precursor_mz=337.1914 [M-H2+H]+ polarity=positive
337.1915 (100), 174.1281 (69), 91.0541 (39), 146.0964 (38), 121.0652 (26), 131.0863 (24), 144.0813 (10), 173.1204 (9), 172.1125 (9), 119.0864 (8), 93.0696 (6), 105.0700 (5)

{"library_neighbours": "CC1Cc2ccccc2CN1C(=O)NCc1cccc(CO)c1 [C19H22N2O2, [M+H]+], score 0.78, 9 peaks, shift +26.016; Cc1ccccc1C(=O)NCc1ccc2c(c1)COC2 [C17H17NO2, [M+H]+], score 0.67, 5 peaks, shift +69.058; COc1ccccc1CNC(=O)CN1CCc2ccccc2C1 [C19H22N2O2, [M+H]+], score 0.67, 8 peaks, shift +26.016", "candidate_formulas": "C21H26N2O2 (+1.0 ppm), C16H27ClN6 (+3.6 ppm), C16H24F2N6 (-9.7 ppm); 30 CHNOPSFCl formulas within 10 ppm", "formula": "C21H26N2O2", "fragments": "174.1281 C12H16N+; 146.0964 C10H12N+; 131.0863 C10H11+; 121.0652 C8H9O+; 91.0541 C7H7+", "diagnostic_ions": "91.0541 = benzyl/tropylium", "smiles": "c12ccc(C)cc1CCN(C(C)C(=O)NCc1ccccc1OC)C2", "instrument": "Bruker timsTOF Pro 2", "collision_energy": "20/40/60 eV combined", "ccs": "186.2"}
